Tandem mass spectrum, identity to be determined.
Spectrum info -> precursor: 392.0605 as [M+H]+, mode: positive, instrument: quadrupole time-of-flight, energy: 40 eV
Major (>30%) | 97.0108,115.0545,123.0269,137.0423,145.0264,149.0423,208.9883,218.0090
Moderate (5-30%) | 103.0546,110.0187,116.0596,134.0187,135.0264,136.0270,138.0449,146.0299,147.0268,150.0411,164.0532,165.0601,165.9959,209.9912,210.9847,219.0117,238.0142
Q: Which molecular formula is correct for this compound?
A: C16H16F3NO3S2
Q: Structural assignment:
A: O=S(=O)(c1ccccc1C(F)(F)F)N1CC(CO)C(c2ccsc2)C1
